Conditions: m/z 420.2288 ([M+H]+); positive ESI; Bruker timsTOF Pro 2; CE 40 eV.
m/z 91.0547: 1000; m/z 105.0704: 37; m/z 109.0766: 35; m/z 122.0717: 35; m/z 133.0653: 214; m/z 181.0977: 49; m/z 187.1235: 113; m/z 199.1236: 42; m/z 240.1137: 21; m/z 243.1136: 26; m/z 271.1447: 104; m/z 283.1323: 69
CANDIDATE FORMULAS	C18H29N9OS (-0.1 ppm), C25H29N3O3 (+1.5 ppm), C14H32ClF2N7O3 (-1.9 ppm); 84 CHNOPSFCl formulas within 10 ppm
FORMULA	C25H29N3O3
DIAGNOSTIC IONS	91.0547 = benzyl/tropylium
SMILES	CCOC(=O)C(NC(=O)c1cccc(C)c1C)c1c(C)nn(Cc2ccccc2)c1C
NAME	ethyl 2-(1-benzyl-3,5-dimethyl-1H-pyrazol-4-yl)-2-[(2,3-dimethylphenyl)formamido]acetate
